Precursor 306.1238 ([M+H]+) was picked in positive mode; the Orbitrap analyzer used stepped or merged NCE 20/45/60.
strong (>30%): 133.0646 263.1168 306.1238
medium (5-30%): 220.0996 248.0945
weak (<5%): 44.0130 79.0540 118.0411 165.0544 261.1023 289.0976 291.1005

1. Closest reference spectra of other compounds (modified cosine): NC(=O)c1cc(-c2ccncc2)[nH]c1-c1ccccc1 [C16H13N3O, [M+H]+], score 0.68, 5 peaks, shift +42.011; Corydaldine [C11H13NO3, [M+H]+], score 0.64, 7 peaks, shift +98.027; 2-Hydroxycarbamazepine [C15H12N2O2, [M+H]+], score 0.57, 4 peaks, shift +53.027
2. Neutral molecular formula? C18H15N3O2
3. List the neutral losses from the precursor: CHNO (isocyanic acid) to 263.1168
4. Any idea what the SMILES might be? COc1ccc(-c2ccnc(-c3ccc(C(N)=O)cc3)n2)cc1
